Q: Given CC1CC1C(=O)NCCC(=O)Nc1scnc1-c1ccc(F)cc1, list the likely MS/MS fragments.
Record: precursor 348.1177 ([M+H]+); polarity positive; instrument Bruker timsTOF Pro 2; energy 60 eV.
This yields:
mz,intensity,formula
83.050,45,C5H7O+
124.056,30,
134.041,10,
135.049,16,
136.056,13,
141.017,53,
162.059,16,
166.013,10,
166.997,9,
167.020,11,
168.029,53,
175.998,11,C9H3FNS+
194.032,13,
195.039,100,C9H8FN2S+
203.008,11,C10H4FN2S+
221.019,23,C10H6FN2OS+
Ion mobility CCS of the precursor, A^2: 177.9
